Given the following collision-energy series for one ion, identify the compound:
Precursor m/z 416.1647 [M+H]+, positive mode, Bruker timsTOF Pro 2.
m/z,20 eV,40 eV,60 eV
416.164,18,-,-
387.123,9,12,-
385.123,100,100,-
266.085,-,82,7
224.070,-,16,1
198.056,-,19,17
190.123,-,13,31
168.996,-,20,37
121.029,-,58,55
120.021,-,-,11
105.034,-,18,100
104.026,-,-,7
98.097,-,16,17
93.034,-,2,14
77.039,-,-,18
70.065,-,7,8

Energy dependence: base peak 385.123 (C20H21N2O4S+) at low CE -> 105.034 (C7H5O+) at high CE.
Which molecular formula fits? C21H25N3O4S. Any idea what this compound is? 4-[3-(azepane-1-sulfonyl)benzamido]-N-methylbenzamide. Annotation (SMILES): CNC(=O)c1ccc(NC(=O)c2cccc(S(=O)(=O)N3CCCCCC3)c2)cc1.
